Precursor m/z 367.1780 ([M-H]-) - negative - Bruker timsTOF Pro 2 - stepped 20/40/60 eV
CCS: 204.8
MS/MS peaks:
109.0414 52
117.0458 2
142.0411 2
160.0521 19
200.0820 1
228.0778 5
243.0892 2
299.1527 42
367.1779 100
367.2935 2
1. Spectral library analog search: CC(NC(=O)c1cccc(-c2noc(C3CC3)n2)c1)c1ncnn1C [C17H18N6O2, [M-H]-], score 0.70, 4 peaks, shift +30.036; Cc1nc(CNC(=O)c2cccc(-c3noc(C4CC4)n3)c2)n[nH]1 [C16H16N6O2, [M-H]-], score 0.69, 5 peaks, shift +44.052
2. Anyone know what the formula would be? C20H24N4O3
3. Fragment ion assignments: 299.1527 C16H19N4O2-, 228.0778 C12H10N3O2-, 160.0521 C8H6N3O-, 109.0414 C5H5N2O-
4. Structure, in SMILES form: CC(C)(C)N1CC(NC(=O)c2cccc(-c3noc(C4CC4)n3)c2)CC1=O
